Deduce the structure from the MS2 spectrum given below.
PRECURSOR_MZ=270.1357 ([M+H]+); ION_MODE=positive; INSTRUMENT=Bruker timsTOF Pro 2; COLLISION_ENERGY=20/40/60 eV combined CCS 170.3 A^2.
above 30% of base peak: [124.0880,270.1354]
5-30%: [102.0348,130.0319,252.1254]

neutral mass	269.1277
neutral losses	H2O (water) to 252.1254
formula	C14H15N5O
rdbe	10
groups	amide, nitrile, benzene ring
smiles	Cc1nnc(CCNC(=O)c2cccc(C#N)c2)n1C
